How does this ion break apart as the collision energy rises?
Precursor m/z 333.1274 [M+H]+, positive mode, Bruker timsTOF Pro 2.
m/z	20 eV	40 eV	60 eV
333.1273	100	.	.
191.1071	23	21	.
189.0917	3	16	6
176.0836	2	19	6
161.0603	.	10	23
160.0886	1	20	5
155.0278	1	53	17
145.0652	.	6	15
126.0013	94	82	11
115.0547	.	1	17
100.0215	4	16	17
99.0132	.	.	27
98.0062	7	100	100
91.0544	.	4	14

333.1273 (C17H21N2O3S+) dominates at low energy and 98.0062 (C4H4NS+) at high energy.
Major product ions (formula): 191.1071 C12H15O2+, 189.0917 C12H13O2+, 176.0836 C11H12O2+, 161.0603 C10H9O2+, 160.0886 C11H12O+, 155.0278 C6H7N2OS+, 145.0652 C10H9O+, 126.0013 C5H4NOS+
Chemical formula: C17H20N2O3S
Please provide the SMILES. COc1cc(CC2CN(C(=O)c3cnc(C)s3)C2)cc(OC)c1
What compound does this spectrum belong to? 5-{3-[(3,5-dimethoxyphenyl)methyl]azetidine-1-carbonyl}-2-methyl-1,3-thiazole
